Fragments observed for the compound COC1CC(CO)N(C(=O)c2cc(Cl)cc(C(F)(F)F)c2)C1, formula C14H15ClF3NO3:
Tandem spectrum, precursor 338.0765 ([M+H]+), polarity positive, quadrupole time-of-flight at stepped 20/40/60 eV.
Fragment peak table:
82.0658 (6); 114.0919 (4); 178.9877 (79); 206.9834 (100); 280.0355 (4)
306.0511 (16); 320.0674 (19); 338.0772 (68)
Ion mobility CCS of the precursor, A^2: 171.3
